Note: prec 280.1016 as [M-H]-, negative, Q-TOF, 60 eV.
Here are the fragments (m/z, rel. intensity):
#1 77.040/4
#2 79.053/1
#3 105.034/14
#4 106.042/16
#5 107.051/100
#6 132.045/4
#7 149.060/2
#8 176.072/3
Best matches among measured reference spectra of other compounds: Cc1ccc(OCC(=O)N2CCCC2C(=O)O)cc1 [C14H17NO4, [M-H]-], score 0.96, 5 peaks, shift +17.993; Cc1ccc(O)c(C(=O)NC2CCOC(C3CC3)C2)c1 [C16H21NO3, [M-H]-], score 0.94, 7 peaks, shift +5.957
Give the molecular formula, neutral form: C14H19NO3S
Ion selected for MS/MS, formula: C14H18NO3S-
What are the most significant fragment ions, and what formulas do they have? 107.051 C7H7O-; 106.042 C7H6O-; 105.034 C7H5O-
Annotation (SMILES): Cc1ccc(O)c(C(=O)N2CCS(=O)CCC2C)c1
